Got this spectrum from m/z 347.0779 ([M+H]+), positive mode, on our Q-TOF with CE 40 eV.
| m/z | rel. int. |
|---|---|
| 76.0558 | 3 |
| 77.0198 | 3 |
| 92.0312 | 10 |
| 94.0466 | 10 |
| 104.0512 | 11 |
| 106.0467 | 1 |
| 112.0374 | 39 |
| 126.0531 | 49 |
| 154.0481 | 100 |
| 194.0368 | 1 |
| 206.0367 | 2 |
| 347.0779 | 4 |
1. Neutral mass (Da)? 346.0696
2. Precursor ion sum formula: C15H15ClF3N2O2+
3. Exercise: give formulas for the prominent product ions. 154.0481 C5H7F3NO+, 126.0531 C4H7F3N+, 112.0374 C3H5F3N+
4. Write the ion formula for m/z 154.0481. C5H7F3NO+
5. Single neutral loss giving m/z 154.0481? C10H8ClNO
6. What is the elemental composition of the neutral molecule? C15H14ClF3N2O2
7. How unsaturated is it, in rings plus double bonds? 8
8. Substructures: amide, benzene ring, pyridine, trifluoromethyl, aryl chloride
9. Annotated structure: Cc1cc(OCC(=O)N(C)CC(F)(F)F)c2cc(Cl)ccc2n1
